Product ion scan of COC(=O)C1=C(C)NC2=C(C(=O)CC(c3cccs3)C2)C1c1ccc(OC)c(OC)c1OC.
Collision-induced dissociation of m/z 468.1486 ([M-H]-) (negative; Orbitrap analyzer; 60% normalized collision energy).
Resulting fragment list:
-----
242.064: 8 <C14H12NOS->
240.048: 17 <C14H10NOS->
216.066: 100 <C12H10NO3->
207.068: 11
157.052: 44
147.032: 8 <C8H5NO2->
82.995: 33 <C4H3S->
-----
